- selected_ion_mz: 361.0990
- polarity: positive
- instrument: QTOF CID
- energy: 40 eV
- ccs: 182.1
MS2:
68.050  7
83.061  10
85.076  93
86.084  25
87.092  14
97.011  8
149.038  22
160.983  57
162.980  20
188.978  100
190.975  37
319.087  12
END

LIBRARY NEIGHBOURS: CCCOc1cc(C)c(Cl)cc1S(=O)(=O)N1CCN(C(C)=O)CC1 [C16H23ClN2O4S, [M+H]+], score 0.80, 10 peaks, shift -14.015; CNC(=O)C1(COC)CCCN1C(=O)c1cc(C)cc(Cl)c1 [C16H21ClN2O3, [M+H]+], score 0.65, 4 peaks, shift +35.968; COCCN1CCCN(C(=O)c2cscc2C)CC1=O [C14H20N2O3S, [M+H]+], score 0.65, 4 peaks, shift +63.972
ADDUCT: [M+H]+
FORMULA: C15H21ClN2O4S
RDBE: 6
SMILES: CCOc1cc(C)c(Cl)cc1S(=O)(=O)N1CCN(C(C)=O)CC1
